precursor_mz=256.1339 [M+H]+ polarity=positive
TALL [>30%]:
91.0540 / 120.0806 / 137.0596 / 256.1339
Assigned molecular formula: C16H17NO2
Precursor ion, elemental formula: C16H18NO2+
Peak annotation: 137.0596 C8H9O2+, 120.0806 C8H10N+, 91.0540 C7H7+
Best-matching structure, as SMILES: Oc1cc2c(cc1O)C(c1ccccc1)CNCC2
Instrument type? Orbitrap ID-X
CE: NCE 30
